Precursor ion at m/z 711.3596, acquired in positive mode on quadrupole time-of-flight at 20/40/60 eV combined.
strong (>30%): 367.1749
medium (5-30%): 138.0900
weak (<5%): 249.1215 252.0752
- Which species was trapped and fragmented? [2M+Na]+
- Molecular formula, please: C18H24N4O3
- SMILES: CC(CNC(=O)N1CCC(C)C1CO)c1nc(-c2ccccc2)no1
